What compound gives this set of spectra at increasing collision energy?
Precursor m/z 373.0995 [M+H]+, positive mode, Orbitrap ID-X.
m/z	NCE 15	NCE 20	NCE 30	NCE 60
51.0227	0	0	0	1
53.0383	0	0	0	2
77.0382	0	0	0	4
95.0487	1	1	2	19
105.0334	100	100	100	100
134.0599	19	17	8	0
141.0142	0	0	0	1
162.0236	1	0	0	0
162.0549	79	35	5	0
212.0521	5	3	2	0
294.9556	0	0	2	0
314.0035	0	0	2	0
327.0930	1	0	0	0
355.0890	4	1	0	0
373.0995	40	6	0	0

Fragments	162.0549 C9H8NO2+; 134.0599 C8H8NO+; 105.0334 C7H5O+
Formula	C19H14F2N2O4
Smiles	O=C(CNC(=O)c1ccccc1)OCc1cc(-c2ccc(F)cc2F)on1
